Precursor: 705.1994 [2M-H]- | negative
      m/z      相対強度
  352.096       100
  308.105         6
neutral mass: 353.1030
formula: C17H20ClNO5
fragments: 352.096 C17H19ClNO5-; 308.105 C16H19ClNO3-
smiles: O=C(O)C1CN(C(=O)C2(c3cccc(Cl)c3)CCOCC2)CCO1
name: 4-[4-(3-chlorophenyl)oxane-4-carbonyl]morpholine-2-carboxylic acid
instrument: Bruker timsTOF Pro 2
collision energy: 40 eV
ccs: 253.2
